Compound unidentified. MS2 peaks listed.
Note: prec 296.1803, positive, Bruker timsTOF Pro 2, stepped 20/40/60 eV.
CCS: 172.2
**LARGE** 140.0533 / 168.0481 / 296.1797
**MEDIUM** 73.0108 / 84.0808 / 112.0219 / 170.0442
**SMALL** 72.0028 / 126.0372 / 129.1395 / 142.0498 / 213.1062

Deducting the [M+H]+ adduct from the precursor gives 296.1803 - 1.0073 = 295.1730 Da.
Within 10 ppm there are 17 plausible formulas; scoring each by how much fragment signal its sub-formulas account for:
C12H26FN3O2S +0.2 ppm, 7%
C15H25N3OS +4.0 ppm, 96%
C12H29N3OS2 -7.4 ppm, 7%
C8H22FN9S +9.3 ppm, 52%
Scoring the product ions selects C15H25N3OS (mass error +4.0 ppm, RDBE 5).
Annotated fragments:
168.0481 C8H10NOS+, loss of C7H16N2
140.0533 C7H10NS+, loss of C8H16N2O
129.1395 C7H17N2+, loss of C8H9NOS
112.0219 C5H6NS+, loss of C10H20N2O
84.0808 C5H10N+, loss of C10H16N2OS; tetrahydropyridinium (piperidine type)
Name: 1-[4-(dimethylamino)piperidin-1-yl]-4-(4-methyl-1,3-thiazol-2-yl)butan-1-one; Formula: C15H25N3OS; SMILES: N(C)(C)C1CCN(C(=O)CCCc2nc(C)cs2)CC1
